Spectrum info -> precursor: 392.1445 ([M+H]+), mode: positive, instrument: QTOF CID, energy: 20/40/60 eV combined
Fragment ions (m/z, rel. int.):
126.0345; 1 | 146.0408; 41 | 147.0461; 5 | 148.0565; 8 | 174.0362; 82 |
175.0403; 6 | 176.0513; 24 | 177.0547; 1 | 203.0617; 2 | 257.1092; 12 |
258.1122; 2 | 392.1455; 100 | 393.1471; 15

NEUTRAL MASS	391.1366
PRECURSOR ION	C19H23FN3O3S+
FRAGMENTS	257.1092 C15H14FN2O+, 176.0513 C10H7FNO+, 148.0565 C9H7FN+, 146.0408 C9H5FN+
FORMULA	C19H22FN3O3S
RDBE	10
GROUPS	amide, sulfone, tertiary amine, benzene ring, pyridine, piperidine, aryl fluoride
SMILES	O=C(c1cnc2ccc(F)cc2c1)N1CCC(N2CCS(=O)(=O)CC2)CC1
NAME	4-[1-(6-fluoroquinoline-3-carbonyl)piperidin-4-yl]-1lambda6-thiomorpholine-1,1-dione
